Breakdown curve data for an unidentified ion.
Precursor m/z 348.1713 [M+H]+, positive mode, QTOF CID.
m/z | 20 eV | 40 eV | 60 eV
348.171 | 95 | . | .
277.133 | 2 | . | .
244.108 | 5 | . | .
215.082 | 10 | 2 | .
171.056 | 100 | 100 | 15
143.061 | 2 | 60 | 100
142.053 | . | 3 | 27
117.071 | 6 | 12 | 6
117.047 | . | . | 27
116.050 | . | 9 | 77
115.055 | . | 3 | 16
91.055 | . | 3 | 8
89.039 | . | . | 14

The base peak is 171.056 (C10H7N2O+) when the collision energy is low and 143.061 (C9H7N2+) when it is high.
Which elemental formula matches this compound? C21H21N3O2. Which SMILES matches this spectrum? O=C(c1cccc(-n2cccn2)c1)N1CCOC(Cc2ccccc2)C1.
